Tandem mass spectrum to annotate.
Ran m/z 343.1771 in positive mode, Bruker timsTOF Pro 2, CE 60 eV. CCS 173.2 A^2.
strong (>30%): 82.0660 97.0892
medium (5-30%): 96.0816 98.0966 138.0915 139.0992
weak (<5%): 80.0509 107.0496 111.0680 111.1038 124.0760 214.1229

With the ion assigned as [M+H]+, the free molecule has mass 343.1771 - 1.0073 = 342.1698.
Mass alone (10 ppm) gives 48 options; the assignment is C18H22N4O3, error +1.8 ppm, RDBE 10.
Candidate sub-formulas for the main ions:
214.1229 C14H16NO+, loss of C4H7N3O2
138.0915 C8H12NO+, loss of C10H11N3O2
107.0496 C7H7O+, loss of C11H16N4O2
98.0966 C6H12N+, loss of C12H11N3O3
97.0892 C6H11N+, loss of C12H12N3O3
96.0816 C6H10N+, loss of C12H13N3O3
82.0660 C5H8N+, loss of C13H15N3O3
Parts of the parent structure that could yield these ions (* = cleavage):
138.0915 *CC(=O)N1CCCCC1C*
107.0496 *COc1ccc(*)cc1
98.0966 *CC1CCCCN1*
97.0892 *CC1CCCCN1*
Structure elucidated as NC(=O)c1ccc(OCC(=O)N2CCCCC2Cn2cccn2)cc1; its formula is C18H22N4O3.
